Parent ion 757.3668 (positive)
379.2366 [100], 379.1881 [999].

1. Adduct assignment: [2M+H]+
2. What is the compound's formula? C20H22N6O2
3. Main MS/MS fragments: 379.1881 C20H23N6O2+
4. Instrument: Bruker timsTOF Pro 2
5. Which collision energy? 20 eV
6. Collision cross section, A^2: 269.2
